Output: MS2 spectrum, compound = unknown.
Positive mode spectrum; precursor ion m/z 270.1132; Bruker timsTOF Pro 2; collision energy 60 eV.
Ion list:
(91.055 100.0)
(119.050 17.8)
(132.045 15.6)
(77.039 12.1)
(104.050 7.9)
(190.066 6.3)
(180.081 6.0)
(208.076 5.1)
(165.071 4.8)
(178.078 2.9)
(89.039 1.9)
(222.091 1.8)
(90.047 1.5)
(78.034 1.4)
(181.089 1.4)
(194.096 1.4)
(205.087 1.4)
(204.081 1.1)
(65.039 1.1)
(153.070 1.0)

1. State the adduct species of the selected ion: [M+H]+
2. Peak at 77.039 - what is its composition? C6H5+
3. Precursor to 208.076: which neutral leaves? C2H6O2
4. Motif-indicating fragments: 91.055 = benzyl/tropylium, 77.039 = phenyl
5. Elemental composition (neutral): C16H15NO3
6. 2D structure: Cc1cccc(C(=O)Nc2cccc(CC(=O)O)c2)c1
